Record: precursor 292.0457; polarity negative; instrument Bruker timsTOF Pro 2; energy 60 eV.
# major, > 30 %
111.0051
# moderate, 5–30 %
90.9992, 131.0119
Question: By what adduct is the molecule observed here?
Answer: [M-H]-
Question: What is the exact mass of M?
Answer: 293.0524
Question: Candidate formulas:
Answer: C12H6F3N5O (+1.8 ppm), C9H7F4N5O2 (-2.1 ppm), C8H13FN5O2PS (+6.2 ppm); 50 CHNOPSFCl formulas within 10 ppm
Question: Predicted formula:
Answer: C12H6F3N5O
Question: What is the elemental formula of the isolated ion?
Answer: C12H5F3N5O-
Question: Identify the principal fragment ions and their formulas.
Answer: 131.0119 C6H2F3-; 111.0051 C6HF2-; 90.9992 C6F-
Question: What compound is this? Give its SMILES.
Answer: O=C(Nc1ccnc2ncnn12)c1c(F)cc(F)cc1F
